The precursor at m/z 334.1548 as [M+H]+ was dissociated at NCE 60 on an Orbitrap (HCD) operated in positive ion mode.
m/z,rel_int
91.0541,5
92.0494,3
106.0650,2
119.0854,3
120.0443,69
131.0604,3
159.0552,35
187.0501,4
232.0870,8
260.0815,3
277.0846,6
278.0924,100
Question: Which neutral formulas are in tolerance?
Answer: C10H17F2N9O2 (+0.6 ppm), C20H19N3O2 (-0.6 ppm), C9H24FN5O5S (-2.1 ppm), C15H22F3N3S (-3.4 ppm), C8H22F2N7O3P (-4.4 ppm); 23 CHNOPSFCl formulas within 5 ppm
Question: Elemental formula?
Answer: C20H19N3O2
Question: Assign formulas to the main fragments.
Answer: 278.0924 C16H12N3O2+; 277.0846 C16H11N3O2+; 260.0815 C16H10N3O+; 232.0870 C15H10N3+
Question: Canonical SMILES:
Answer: CCCCn1c(=O)c(-c2nc3ccccc3[nH]2)c(O)c2ccccc21
